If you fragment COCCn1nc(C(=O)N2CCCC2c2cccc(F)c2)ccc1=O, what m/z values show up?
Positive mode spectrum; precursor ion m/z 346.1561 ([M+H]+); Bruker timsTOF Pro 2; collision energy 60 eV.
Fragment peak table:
strong (>30%): 109.045 [C7H6F+]
medium (5-30%): 134.053 [C9H7F+] 149.077 [C10H10F+] 129.070 [C10H9+] 147.060 [C10H8F+] 128.062 92.037 [C5H4N2+] 133.045 [C9H6F+] 122.048 [C6H6N2O+] 127.054 [C10H7+]
weak (<5%): 80.013 [C4H2NO+] 121.044 [C8H6F+] 83.029 123.056 [C6H7N2O+] 146.053 151.051
Collision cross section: 173.9
